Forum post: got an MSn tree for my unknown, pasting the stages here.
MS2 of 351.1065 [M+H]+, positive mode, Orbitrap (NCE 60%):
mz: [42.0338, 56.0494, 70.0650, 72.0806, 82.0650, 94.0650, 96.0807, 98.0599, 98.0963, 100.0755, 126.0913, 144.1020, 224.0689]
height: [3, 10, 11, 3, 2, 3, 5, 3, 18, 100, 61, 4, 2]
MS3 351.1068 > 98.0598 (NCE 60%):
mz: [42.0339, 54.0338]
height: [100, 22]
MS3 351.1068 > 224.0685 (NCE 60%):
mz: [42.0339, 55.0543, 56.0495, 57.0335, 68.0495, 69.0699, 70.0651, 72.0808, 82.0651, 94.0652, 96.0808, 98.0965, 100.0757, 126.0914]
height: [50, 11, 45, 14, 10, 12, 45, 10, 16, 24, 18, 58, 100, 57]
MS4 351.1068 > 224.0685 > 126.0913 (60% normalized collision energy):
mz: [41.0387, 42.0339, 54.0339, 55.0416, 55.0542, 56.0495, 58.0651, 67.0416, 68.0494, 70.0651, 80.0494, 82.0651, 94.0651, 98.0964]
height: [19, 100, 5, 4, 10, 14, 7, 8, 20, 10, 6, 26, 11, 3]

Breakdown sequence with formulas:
C11H20N4O7P+ -(C6H12N3O6P)-> C5H8NO+
C11H20N4O7P+ -(C4H5N3O2)-> C7H15NO5P+ -(H3O4P)-> C7H12NO+
{"formula": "C11H19N4O7P", "name": "Dextrorotation nimorazole phosphate ester", "smiles": "Cc1ncc([N+](=O)[O-])n1CC(CN1CCOCC1)OP(=O)(O)O"}
